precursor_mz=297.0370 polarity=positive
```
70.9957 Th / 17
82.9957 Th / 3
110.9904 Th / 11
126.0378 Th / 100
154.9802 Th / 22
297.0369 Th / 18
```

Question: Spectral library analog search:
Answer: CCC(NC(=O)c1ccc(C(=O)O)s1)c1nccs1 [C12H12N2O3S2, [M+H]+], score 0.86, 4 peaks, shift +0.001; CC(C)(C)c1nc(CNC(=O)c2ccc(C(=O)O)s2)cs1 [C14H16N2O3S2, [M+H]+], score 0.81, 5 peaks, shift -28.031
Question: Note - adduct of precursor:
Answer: [M+H]+
Question: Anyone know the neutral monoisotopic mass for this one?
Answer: 296.0289
Question: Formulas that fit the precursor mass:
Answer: C14H7F3O4 (+0.3 ppm), C12H12N2O3S2 (+2.7 ppm), C8H11F2N4O2PS (-3.8 ppm), C9H10F2N2O5S (+6.3 ppm), C7H12F3O7P (+8.3 ppm); 73 CHNOPSFCl formulas within 10 ppm
Question: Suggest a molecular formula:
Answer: C12H12N2O3S2
Question: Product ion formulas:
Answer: 154.9802 C6H3O3S+, 126.0378 C6H8NS+, 110.9904 C5H3OS+, 82.9957 C4H3S+
Question: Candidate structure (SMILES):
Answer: CCc1nc(CNC(=O)c2ccc(C(=O)O)s2)cs1
Question: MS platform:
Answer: Bruker timsTOF Pro 2
Question: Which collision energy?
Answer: 20/40/60 eV combined
Question: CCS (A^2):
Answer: 168.3
